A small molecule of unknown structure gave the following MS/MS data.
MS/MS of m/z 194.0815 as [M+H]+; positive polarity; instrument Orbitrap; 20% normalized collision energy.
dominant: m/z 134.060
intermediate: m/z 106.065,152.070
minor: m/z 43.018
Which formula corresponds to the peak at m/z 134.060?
C8H8NO+
Give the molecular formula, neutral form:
C10H11NO3
Ring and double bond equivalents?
6
Structure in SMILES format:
CC(=O)Nc1ccccc1CC(=O)O
Library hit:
2-(2-acetamidophenyl)acetic acid
